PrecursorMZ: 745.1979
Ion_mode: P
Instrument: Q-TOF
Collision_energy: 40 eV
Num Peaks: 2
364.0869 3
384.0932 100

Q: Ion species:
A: [2M+Na]+
Q: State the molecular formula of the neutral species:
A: C18H14F3N3O2
